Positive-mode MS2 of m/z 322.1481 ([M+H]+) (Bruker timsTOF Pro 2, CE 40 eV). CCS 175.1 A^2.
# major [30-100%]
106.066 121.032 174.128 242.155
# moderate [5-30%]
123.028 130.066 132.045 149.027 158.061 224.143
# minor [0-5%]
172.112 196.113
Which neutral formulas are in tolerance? C17H23NO3S (+3.0 ppm), C15H20FN5S (-4.7 ppm), C14H27NO3S2 (-7.5 ppm); 31 CHNOPSFCl formulas within 10 ppm. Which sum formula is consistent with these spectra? C17H23NO3S. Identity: 1-{1',2'-dihydrospiro[cyclopentane-1,3'-indol]-1'-yl}-4-methanesulfonylbutan-1-one. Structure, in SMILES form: CS(=O)(=O)CCCC(=O)N1CC2(CCCC2)c2ccccc21.
